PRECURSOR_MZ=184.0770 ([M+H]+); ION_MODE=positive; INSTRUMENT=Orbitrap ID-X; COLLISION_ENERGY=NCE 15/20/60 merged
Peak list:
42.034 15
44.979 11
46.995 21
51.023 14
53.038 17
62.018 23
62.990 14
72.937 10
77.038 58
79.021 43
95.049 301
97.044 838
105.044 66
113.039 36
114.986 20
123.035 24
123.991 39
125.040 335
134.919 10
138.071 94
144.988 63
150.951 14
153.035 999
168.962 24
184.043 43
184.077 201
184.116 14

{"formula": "C9H10FNO2", "smiles": "CNC(C(=O)O)c1ccc(F)cc1"}
